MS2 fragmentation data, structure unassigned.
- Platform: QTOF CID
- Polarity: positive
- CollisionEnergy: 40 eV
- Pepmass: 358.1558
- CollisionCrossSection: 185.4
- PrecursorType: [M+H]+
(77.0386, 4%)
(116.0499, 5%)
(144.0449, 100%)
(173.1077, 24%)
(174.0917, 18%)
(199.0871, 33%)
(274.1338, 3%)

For [M+H]+ the neutral molecule weighs 358.1558 - 1.0073 = 357.1485.
Tolerance 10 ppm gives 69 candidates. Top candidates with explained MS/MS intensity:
C13H21FN7O2P +1.9 ppm, 100%
C22H19N3O2 +2.2 ppm, 99%
C12H17F2N9O2 +3.3 ppm, 100%
Rather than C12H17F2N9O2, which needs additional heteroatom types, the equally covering C22H19N3O2 is selected (+2.2 ppm, RDBE 15).
How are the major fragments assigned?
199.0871 C12H11N2O+, loss of C10H9NO
173.1077 C11H13N2+, loss of C11H7NO2
144.0449 C9H6NO+, loss of C13H14N2O
116.0499 C8H6N+, loss of C14H14N2O2
77.0386 C6H5+, loss of C16H15N3O2; phenyl
Result: N-(2-ethylquinolin-4-yl)-5-methyl-3-phenyl-1,2-oxazole-4-carboxamide | C22H19N3O2 | CCc1cc(NC(=O)c2c(-c3ccccc3)noc2C)c2ccccc2n1
